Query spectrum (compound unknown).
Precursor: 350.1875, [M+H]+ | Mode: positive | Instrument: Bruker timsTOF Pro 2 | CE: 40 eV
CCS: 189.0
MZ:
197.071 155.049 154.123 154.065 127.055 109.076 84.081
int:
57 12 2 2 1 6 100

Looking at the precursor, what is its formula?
C21H24N3O2+
Major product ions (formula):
197.071 C12H9N2O+; 109.076 C6H9N2+; 84.081 C5H10N+
Which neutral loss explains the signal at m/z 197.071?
C9H15NO
Identify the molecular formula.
C21H23N3O2
Structure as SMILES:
CC(C)C(=O)N1CCCCC1c1nnc(-c2ccc3ccccc3c2)o1
